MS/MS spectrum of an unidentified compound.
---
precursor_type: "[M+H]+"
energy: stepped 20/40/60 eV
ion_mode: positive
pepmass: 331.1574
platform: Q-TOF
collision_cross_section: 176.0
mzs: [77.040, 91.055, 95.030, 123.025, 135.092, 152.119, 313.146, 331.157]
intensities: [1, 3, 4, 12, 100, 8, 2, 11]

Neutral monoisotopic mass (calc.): 330.1492. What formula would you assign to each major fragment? 135.092 C8H11N2+; 123.025 C7H4FO+; 95.030 C6H4F+. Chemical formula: C17H19FN4O2. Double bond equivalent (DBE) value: 10. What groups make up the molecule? amide; benzene ring; pyrazole; aryl fluoride. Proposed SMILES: O=C(CNC(=O)c1ccc(F)cc1)NCc1cc2n(n1)CCCC2.
